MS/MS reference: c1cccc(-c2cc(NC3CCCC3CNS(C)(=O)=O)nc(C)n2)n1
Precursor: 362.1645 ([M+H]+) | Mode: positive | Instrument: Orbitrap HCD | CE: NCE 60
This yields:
+++ above 30% of base peak at m/z 187.098 [C10H11N4+]	170.071 [C10H8N3+].
++ 5-30% at m/z 146.071 [C8H8N3+]	129.045 [C8H5N2+]	105.045 [C6H5N2+]	81.070 [C6H9+]	186.090 [C10H10N4+]	108.011 [C2H6NO2S+].
+ below 5% at m/z 253.145 [C15H17N4+]	159.079 [C9H9N3+]	79.054 [C6H7+].
